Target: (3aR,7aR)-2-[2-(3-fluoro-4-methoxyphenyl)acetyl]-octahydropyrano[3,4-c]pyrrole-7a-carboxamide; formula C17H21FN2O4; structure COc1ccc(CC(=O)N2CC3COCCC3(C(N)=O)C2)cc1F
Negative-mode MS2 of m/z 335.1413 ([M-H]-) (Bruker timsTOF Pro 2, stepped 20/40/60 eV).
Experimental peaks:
+++, > 30 %: [169.098, 335.141]
++, 5–30 %: [98.061, 150.012, 165.036]
+, ≤ 5 %: [124.034, 126.056]
